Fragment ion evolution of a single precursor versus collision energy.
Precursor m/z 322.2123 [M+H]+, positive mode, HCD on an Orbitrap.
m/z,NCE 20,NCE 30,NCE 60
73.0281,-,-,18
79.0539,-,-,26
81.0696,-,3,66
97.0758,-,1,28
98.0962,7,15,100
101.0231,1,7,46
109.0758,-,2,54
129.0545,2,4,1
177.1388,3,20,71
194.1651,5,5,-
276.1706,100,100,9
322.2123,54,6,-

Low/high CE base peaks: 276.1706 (C15H22N3O2+) / 98.0962 (C6H12N+).
Write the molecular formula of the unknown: C17H27N3O3. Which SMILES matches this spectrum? CCOC(=O)CCC(=O)N1CCC(Cn2nc(C)cc2C)CC1.
